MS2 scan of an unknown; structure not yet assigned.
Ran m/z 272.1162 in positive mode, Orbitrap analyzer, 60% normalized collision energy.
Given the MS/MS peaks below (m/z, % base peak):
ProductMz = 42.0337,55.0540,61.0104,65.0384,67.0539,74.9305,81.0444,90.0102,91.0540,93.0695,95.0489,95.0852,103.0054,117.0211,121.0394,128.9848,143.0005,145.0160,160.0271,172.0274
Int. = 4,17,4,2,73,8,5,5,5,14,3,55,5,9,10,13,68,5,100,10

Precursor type [M+H]+; M(neutral) = 272.1162 - 1.0073 = 271.1089 Da.
Accurate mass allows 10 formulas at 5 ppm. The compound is C12H18ClN3O2 (+0.6 ppm, 5 rings plus double bonds).
Major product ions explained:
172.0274 C6H7ClN3O+, loss of C6H12O
160.0271 C5H7ClN3O+, loss of C7H12O
143.0005 C5H4ClN2O+, loss of C7H15NO
128.9848 C4H2ClN2O+, loss of C8H17NO
121.0394 C6H5N2O+, loss of C6H14ClNO
95.0852 C7H11+, loss of C5H8ClN3O2
93.0695 C7H9+, loss of C5H10ClN3O2
67.0539 C5H7+, loss of C7H12ClN3O2
55.0540 C4H7+, loss of C8H12ClN3O2
The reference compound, COc1ncc(Cl)c(NCC2(O)CCCCC2)n1, has the formula C12H18ClN3O2.
